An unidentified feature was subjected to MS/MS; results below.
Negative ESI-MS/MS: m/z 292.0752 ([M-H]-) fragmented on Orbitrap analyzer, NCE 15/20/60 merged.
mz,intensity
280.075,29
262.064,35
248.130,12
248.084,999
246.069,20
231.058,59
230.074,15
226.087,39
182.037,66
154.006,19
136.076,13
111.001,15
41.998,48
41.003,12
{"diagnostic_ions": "41.998 = cyanate", "formula": "C15H16ClNO3", "smiles": "O=C(CC1C=CCC1)NC(C(=O)O)c1ccc(Cl)cc1"}
